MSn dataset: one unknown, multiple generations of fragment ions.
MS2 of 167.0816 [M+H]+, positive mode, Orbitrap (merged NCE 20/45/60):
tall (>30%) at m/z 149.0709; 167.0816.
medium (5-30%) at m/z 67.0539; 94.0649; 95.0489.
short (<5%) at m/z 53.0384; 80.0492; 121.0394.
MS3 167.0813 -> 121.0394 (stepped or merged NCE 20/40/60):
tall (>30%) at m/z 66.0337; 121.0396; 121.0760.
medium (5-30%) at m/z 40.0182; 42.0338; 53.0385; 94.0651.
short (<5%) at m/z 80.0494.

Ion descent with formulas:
C8H11N2O2+ -(C2H6O)-> C6H5N2O+
Formula	C8H10N2O2
Smiles	O=C(O)c1n[nH]c2c1CCCC2
